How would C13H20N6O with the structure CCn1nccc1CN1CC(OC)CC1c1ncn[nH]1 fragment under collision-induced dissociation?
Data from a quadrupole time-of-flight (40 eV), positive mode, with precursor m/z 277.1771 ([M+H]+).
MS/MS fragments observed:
short [below 5%]	108.057
medium [5-30%]	135.067
tall [above 30% of base peak]	81.046, 109.077
CCS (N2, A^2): 161.6
